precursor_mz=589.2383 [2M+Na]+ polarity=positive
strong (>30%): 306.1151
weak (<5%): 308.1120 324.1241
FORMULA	C14H21NO3S
INSTRUMENT	Bruker timsTOF Pro 2
COLLISION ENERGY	20 eV
CCS	244.9
